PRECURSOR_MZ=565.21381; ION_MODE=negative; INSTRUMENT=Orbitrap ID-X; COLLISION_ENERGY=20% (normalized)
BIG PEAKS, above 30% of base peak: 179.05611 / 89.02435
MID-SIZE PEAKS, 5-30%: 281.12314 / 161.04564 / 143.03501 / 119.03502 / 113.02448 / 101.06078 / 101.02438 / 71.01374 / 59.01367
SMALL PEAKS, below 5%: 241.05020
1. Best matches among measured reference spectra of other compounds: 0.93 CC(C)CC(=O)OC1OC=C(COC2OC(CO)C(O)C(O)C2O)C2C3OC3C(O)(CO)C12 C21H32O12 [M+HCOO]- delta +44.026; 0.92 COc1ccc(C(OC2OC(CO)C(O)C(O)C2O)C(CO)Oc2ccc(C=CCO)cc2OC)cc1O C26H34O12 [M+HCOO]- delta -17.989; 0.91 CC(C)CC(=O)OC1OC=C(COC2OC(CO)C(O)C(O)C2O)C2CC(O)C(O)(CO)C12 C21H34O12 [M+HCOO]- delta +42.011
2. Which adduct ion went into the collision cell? [M+HCOO]-
3. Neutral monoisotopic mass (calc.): 520.2156
4. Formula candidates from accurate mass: C21H29F5N8S (0.0 ppm), C23H36O13 (0.0 ppm), C17H35ClF2N8O4S (-0.5 ppm), C26H34FN2O6P (+3.4 ppm), C30H36ClF3S (-4.3 ppm); 177 CHNOPSFCl formulas within 5 ppm
5. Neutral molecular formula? C23H36O13
6. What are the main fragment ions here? 179.05611 C6H11O6-, 119.03502 C4H7O4-, 89.02435 C3H5O3-
7. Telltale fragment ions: 113.02448 = hexuronic-acid or hexose ring fragment; 59.01367 = acetate or sugar cross-ring ion
8. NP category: Terpenoids > Monoterpenoids > Iridoids monoterpenoids
9. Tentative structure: C1(O)(COC(C)=O)C(O)CC2C(COC3OC(CO)C(O)C(O)C3O)=COC(OC(=O)CC(C)C)C21
10. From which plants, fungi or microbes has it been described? Viburnum suspensum
